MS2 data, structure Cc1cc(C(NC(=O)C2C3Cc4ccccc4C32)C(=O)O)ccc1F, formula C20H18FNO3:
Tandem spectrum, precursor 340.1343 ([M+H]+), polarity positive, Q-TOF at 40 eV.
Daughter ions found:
dominant at m/z 129.070 [C10H9+], 157.065.
intermediate at m/z 127.055 [C10H7+], 128.063 [C10H8+].
minor at m/z 111.060 [C7H8F+], 115.054 [C9H7+], 138.072 [C8H9FN+], 139.056 [C8H8FO+], 167.051 [C9H8FO2+].
